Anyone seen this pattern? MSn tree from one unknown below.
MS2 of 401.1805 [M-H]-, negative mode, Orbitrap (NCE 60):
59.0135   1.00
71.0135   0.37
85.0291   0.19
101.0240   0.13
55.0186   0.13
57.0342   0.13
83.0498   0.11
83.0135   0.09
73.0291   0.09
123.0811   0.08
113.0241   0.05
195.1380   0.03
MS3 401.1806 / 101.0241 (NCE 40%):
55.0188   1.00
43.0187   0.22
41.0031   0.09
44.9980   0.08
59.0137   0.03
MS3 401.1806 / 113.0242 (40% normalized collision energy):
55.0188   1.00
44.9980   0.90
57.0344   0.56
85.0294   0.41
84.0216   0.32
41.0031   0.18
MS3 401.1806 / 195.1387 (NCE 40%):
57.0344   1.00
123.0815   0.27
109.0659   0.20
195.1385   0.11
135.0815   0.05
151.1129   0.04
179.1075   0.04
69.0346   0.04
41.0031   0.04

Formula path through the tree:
C19H29O9-, minus C15H24O6 gives C4H5O3-
C19H29O9-, minus C14H24O6 gives C5H5O3-
C19H29O9-, minus C7H10O7 gives C12H19O2-
Q: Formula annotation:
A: C19H30O9
Q: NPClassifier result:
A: Terpenoids / Apocarotenoids
Q: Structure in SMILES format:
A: CC(CCC1C(C(=O)O)=CC(=O)CC1(C)C)OC1OC(CO)C(O)C(O)C1O
Q: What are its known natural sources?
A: Ornithogalum umbellatum
